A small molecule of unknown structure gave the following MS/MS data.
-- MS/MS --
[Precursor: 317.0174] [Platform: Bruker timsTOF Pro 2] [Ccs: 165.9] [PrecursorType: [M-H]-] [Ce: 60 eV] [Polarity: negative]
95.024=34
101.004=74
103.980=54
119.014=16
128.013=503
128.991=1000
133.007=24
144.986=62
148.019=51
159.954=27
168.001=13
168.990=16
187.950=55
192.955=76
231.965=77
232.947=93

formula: C12H12ClFN2O3S
groups: benzene ring; aryl fluoride; aryl chloride
smiles: CCCc1noc(CS(=O)(=O)c2ccc(F)c(Cl)c2)n1
name: 5-[(3-chloro-4-fluorobenzenesulfonyl)methyl]-3-propyl-1,2,4-oxadiazole
